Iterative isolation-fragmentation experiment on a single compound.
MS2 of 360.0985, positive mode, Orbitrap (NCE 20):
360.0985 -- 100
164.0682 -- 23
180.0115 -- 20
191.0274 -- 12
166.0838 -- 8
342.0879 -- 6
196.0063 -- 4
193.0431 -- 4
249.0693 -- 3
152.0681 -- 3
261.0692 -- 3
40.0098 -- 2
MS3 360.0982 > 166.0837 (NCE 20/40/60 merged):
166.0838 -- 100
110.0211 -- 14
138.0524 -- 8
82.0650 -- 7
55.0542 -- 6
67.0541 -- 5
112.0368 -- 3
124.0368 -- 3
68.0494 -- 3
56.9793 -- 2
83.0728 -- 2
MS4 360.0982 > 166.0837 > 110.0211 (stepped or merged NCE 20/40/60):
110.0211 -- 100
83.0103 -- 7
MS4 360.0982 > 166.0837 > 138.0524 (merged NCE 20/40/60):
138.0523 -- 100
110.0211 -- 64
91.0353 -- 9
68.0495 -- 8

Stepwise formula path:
C15H17F3N3O2S+ -(C8H6N2O2S)-> C7H11F3N+ -(C4H8)-> C3H3F3N+
C15H17F3N3O2S+ -(C8H6N2O2S)-> C7H11F3N+ -(C2H4)-> C5H7F3N+
Adduct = [M+H]+
Formula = C15H16F3N3O2S
Smiles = O=C(NCC1CCN(CC(F)(F)F)C1)c1csc(-c2ccoc2)n1
Name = 2-(furan-3-yl)-N-{[1-(2,2,2-trifluoroethyl)pyrrolidin-3-yl]methyl}-1,3-thiazole-4-carboxamide
